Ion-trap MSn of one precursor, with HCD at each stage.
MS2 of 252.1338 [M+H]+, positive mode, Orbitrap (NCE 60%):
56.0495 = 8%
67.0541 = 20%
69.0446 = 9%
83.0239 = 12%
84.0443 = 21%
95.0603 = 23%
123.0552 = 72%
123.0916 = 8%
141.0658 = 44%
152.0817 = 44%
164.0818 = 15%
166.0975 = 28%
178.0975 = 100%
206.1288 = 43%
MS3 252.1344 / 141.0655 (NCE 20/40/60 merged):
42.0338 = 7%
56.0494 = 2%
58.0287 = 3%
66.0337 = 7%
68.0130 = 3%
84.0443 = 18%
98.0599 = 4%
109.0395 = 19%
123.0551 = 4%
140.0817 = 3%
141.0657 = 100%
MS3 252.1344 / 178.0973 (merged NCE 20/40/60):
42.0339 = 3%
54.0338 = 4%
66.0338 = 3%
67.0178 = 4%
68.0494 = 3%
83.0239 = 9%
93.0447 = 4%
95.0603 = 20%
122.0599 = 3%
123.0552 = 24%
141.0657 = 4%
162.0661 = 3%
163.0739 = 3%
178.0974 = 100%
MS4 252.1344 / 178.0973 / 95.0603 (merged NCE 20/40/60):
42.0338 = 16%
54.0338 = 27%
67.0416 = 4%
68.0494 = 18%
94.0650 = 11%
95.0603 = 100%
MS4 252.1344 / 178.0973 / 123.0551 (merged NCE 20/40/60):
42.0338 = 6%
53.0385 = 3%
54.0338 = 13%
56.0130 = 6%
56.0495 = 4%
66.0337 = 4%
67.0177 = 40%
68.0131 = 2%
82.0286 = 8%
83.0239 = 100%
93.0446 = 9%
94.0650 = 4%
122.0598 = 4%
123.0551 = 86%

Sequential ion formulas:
C12H18N3O3+, minus C3H6O2 gives C9H12N3O+, minus C4H5NO gives C5H7N2+
C12H18N3O3+, minus C3H6O2 gives C9H12N3O+, minus C3H5N gives C6H7N2O+
Question: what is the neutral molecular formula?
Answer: C12H17N3O3
Question: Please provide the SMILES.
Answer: COc1cc(C)nc(N2CCCC(C(=O)O)C2)n1
